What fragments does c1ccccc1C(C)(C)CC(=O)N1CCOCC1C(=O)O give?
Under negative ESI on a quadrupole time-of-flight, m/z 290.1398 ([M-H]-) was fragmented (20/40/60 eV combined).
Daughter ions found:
strong (>30%): 177.0922 130.0505 [C5H8NO3-]
medium (5-30%): 290.1394 [C16H20NO4-] 159.0813 [C11H11O-]
Ion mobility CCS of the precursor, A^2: 173.3
